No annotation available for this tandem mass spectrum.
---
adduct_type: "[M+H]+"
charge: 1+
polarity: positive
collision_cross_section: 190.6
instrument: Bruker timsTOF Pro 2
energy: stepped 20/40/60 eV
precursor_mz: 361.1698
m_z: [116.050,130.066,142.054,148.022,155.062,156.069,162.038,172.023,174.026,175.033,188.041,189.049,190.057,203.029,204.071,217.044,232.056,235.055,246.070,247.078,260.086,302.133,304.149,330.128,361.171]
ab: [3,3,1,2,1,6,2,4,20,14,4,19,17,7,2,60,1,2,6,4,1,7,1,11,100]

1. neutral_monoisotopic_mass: 360.1620
2. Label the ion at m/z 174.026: C9H6N2S+
3. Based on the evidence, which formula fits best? C18H24N4O2S
4. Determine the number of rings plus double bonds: 9
5. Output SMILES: CNC(=O)CN(CC(C)C)C(=O)c1cccc(-n2ccnc2SC)c1
